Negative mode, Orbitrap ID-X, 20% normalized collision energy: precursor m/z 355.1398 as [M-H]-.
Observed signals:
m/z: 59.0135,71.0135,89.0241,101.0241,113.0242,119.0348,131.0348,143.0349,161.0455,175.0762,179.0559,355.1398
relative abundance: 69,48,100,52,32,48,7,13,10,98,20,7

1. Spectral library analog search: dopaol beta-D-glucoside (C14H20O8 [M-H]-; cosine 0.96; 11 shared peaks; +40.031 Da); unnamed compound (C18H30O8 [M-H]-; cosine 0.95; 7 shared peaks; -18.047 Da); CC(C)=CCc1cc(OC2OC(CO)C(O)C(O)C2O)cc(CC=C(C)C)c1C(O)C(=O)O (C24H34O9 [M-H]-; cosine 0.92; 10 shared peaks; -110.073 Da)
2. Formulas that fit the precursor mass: C17H24O8 (-0.1 ppm), C16H22F2N4OS (-3.3 ppm), C16H28ClF2O2P (-3.6 ppm), C21H22ClFN2 (+4.3 ppm); 39 CHNOPSFCl formulas within 5 ppm
3. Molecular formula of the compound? C17H24O8
4. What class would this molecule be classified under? Lipids and lipid-like molecules > Fatty Acyls > Fatty acyl glycosides
5. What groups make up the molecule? carboxylic acid, alcohol, glycoside, benzene ring
6. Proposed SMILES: O=C(O)CC(CCc1ccccc1)OC1OC(CO)C(O)C(O)C1O
7. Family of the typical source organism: Lamiaceae
